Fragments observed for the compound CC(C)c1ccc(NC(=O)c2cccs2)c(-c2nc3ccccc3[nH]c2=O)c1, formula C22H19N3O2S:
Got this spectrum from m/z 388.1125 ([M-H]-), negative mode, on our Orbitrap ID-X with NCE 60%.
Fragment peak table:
277.0845(3.2),260.1186(46.4)
245.0952(6.9),244.0873(16.7)
133.0407(3.3),132.0329(2.8)
108.9753(4.6),82.9960(100.0)
56.9803(3.9),41.9984(38.0)
